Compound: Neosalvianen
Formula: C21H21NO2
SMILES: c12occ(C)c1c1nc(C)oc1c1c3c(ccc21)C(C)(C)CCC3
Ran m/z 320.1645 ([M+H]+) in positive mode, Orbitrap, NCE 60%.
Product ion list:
strong (>30%): 304.1332 290.1175 320.1644 305.1408
medium (5-30%): 277.1104 264.1139 250.0986 276.1013 236.0827 262.1225
